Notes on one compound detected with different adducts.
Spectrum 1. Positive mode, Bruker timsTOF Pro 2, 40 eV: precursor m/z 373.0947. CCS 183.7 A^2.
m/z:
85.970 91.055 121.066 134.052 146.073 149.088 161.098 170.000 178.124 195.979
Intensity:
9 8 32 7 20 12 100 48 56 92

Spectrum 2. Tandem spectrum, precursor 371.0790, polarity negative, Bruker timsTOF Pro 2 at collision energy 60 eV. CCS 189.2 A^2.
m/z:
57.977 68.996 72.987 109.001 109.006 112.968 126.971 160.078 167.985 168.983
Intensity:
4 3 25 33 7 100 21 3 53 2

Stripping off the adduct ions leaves 372.0874 from 373.0947 as [M+H]+; 372.0863 from 371.0790 as [M-H]-.
Candidate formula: C15H15F3N4O2S. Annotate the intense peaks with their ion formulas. from the [M-H]- precursor, 167.985 C3HF3N3S-. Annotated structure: COc1ccc(C(NC(=O)Nc2nnc(C(F)(F)F)s2)C2CC2)cc1. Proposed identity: 1-[cyclopropyl(4-methoxyphenyl)methyl]-3-[5-(trifluoromethyl)-1,3,4-thiadiazol-2-yl]urea.
